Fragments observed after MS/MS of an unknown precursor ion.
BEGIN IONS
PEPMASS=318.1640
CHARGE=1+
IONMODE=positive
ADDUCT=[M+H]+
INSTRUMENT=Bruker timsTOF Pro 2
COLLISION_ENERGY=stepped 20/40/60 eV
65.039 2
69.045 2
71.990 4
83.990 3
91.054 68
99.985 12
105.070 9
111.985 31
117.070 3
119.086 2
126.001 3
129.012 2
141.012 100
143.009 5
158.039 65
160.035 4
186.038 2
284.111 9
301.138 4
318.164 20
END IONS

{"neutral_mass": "317.1562", "fragments": "158.039 C5H8N3OS+; 141.012 C5H5N2OS+; 91.054 C7H7+", "formula": "C17H23N3OS", "rdbe": "8", "smiles": "CCCC(CCc1ccccc1)NC(=O)c1csc(CN)n1"}
